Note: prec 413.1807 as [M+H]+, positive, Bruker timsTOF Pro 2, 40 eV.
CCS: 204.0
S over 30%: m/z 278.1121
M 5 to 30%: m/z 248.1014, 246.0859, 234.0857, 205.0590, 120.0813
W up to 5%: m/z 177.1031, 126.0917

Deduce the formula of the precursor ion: C19H24F3N4O3+
What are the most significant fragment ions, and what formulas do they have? 278.1121 C11H15F3N3O2+; 248.1014 C10H13F3N3O+; 205.0590 C8H8F3N2O+
Molecular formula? C19H23F3N4O3
Identify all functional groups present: amide, methoxy, tertiary amine, benzene ring, piperidine, trifluoromethyl
Report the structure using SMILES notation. COC1(c2nc(CC(F)(F)F)no2)CCN(CC(=O)Nc2cccc(C)c2)CC1
What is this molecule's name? 2-{4-methoxy-4-[3-(2,2,2-trifluoroethyl)-1,2,4-oxadiazol-5-yl]piperidin-1-yl}-N-(3-methylphenyl)acetamide
